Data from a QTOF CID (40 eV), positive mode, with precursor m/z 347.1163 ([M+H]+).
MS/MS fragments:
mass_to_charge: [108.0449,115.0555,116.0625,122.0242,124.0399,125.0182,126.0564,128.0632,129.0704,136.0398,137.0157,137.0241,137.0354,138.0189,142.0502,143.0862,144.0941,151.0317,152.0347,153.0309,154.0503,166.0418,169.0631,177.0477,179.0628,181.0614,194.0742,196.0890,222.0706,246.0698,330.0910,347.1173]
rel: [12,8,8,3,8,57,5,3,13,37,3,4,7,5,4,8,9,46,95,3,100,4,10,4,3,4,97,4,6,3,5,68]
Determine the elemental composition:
C18H19ClN2O3
Which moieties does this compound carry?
amide, methoxy, benzene ring, pyridine, piperidine, aryl chloride
Which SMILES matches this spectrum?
COc1cc(=O)[nH]cc1C(=O)N1CCCCC1c1ccc(Cl)cc1
Which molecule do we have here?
5-[2-(4-chlorophenyl)piperidine-1-carbonyl]-4-methoxy-1,2-dihydropyridin-2-one
